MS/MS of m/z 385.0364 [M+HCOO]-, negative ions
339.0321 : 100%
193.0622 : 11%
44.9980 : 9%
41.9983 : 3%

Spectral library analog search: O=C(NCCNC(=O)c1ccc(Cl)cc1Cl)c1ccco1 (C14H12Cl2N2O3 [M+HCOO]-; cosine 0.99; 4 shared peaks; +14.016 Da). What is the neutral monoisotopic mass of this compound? 340.0381. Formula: C15H14Cl2N2O3. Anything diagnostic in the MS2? 41.9983 = cyanate. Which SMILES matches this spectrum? O=C(NCCCNC(=O)c1cc(Cl)ccc1Cl)c1ccco1. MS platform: Orbitrap ID-X. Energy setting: NCE 15.
